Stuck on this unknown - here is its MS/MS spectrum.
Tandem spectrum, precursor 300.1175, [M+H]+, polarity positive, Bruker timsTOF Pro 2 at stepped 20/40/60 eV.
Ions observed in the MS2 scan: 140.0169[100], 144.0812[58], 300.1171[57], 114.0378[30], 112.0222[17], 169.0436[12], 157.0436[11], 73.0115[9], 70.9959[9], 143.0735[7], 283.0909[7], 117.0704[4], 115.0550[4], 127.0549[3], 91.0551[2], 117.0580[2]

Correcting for [M+H]+, the parent compound comes out at 300.1175 - 1.0073 = 299.1102 Da.
Tolerance 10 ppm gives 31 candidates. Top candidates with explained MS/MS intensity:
C13H18FN3O2S -0.5 ppm, 91%
C14H22NO2PS -2.2 ppm, 83%
C15H22ClNOS -2.8 ppm, 81%
C16H17N3OS +3.3 ppm, 93%
C13H21N3OS2 -8.0 ppm, 89%
Taking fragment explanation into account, C16H17N3OS ranks highest (+3.3 ppm; RDBE 10).
Annotated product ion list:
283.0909 C16H15N2OS+, loss of ammonia (H3N)
169.0436 C7H9N2OS+, loss of C9H9N
157.0436 C6H9N2OS+, loss of C10H9N
144.0812 C10H10N+, loss of C6H8N2OS
143.0735 C10H9N+, loss of C6H9N2OS
140.0169 C6H6NOS+, loss of C10H12N2
115.0550 C9H7+, loss of C7H11N3OS
114.0378 C5H8NS+, loss of C11H10N2O
112.0222 C5H6NS+, loss of C11H12N2O
The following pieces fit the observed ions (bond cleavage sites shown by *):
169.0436 *CNC(=O)c1sc(C)nc1C
157.0436 *NC(=O)c1sc(C)nc1C
144.0812 *CCc1c[nH]c2ccccc12
143.0735 *CCc1c[nH]c2ccccc12
Best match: Cc1nc(C)c(C(=O)NCCc2c[nH]c3ccccc23)s1 [C16H17N3OS]
